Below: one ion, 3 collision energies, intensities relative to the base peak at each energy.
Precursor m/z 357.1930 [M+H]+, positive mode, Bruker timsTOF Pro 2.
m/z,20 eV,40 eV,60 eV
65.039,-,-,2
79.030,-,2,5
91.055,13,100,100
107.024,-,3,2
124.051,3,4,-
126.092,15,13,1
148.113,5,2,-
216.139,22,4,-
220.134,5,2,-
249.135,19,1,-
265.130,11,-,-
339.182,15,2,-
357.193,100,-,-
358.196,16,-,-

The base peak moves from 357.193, C19H25N4O3+, at the lowest energy to 91.055, C7H7+, at the highest.
{"formula": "C19H24N4O3", "smiles": "CC1COCC(CO)(CNC(=O)c2ncccn2)N1Cc1ccccc1"}
